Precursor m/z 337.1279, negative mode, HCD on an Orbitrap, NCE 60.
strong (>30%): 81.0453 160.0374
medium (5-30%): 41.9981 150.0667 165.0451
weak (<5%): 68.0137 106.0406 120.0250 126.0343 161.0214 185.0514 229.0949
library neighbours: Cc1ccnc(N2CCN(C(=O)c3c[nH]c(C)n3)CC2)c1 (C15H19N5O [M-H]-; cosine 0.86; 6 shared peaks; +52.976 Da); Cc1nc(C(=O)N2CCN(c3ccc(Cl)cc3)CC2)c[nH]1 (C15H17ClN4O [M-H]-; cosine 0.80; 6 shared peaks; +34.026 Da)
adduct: [M-H]-
candidate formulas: C14H14N10O (-0.1 ppm), C16H17F3N4O (-0.8 ppm), C12H24FN4O2PS (+3.0 ppm); 29 CHNOPSFCl formulas within 5 ppm
formula: C16H17F3N4O
diagnostic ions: 41.9981 = cyanate
name: 1-(2-methyl-1H-imidazole-4-carbonyl)-4-[3-(trifluoromethyl)phenyl]piperazine
smiles: Cc1ncc(C(=O)N2CCN(c3cccc(C(F)(F)F)c3)CC2)[nH]1
